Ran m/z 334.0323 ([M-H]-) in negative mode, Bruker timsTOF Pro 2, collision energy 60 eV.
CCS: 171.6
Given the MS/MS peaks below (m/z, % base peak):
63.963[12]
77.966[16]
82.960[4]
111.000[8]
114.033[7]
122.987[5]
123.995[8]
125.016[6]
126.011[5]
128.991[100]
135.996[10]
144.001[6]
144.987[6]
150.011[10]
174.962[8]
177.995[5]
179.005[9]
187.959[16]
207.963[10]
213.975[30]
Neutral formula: C13H15ClFNO4S
Annotated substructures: carboxylic acid, sulfonamide, benzene ring, piperidine, aryl fluoride, aryl chloride
Connectivity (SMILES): CC1CCC(C(=O)O)CN1S(=O)(=O)c1cccc(Cl)c1F
